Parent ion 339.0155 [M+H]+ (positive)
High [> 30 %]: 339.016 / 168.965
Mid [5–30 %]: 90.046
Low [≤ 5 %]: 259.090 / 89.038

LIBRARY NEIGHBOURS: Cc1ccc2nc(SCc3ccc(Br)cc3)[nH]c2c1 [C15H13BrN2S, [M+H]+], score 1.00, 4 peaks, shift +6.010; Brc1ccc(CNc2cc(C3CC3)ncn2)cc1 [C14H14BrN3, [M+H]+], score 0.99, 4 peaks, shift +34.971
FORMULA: C14H15BrN2OS
FRAGMENTS: 168.965 C7H6Br+; 90.046 C7H6+
SMILES: CCc1c(C)[nH]c(SCc2ccc(Br)cc2)nc1=O
INSTRUMENT: Orbitrap ID-X
COLLISION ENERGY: stepped or merged NCE 15/20/30/60
